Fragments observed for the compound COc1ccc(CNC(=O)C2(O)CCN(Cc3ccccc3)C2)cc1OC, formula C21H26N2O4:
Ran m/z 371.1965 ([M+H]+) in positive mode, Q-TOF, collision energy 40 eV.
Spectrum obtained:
+++ (above 30% of base peak): 151.0758
++ (5-30%): 91.0545
+ (below 5%): 107.0496
